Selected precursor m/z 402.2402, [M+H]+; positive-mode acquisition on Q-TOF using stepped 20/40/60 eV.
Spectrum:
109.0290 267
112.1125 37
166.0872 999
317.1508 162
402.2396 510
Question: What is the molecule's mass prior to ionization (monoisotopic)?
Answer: 401.2315
Question: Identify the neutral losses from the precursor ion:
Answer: C5H11N (piperidine) to 317.1508
Question: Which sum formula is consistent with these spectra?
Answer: C22H31N3O4
Question: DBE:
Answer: 9
Question: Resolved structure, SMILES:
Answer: Cc1occc1C(=O)N(C)CCN(CCN1CCCCC1)C(=O)c1ccoc1C
